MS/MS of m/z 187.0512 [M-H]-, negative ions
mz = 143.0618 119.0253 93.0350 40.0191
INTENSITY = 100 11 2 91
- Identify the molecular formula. C10H8N2O2
- Identify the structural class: Organoheterocyclic compounds > Azoles
- What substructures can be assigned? carboxylic acid; benzene ring; imidazole
- Predicted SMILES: O=C(O)c1cnc(-c2ccccc2)[nH]1
- What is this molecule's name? 2-phenyl-1H-imidazole-4-carboxylic acid
- Which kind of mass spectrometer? Orbitrap ID-X
- Collision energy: NCE 60%
